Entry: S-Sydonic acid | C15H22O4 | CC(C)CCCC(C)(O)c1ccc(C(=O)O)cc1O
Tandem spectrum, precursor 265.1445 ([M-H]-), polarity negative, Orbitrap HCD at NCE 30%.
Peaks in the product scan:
(93.035, 1.00)(C6H5O-) (137.025, 0.58)(C7H5O3-) (265.143, 0.37)(C15H21O4-) (179.035, 0.15)(C9H7O4-) (249.112, 0.04)(C14H17O4-) (180.043, 0.02)(C9H8O4-)
